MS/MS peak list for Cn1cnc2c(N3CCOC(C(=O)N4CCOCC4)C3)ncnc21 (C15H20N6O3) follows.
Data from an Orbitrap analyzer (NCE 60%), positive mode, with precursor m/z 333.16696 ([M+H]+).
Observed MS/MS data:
over 30%: [162.07716 [C7H8N5+],190.10861 [C9H12N5+],218.10370 [C10H12N5O+]]
5 to 30%: [68.04912 [C4H6N+],149.08186,150.07716 [C6H8N5+],151.06113,174.07739 [C8H8N5+],176.09290 [C8H10N5+],200.09309 [C10H10N5+]]
up to 5%: [44.04934 [C2H6N+],108.05533,133.05055 [C6H5N4+],135.06619 [C6H7N4+],175.06119 [C8H7N4O+],188.09280 [C9H10N5+],189.10075 [C9H11N5+],190.07191 [C8H8N5O+],202.07216 [C9H8N5O+]]
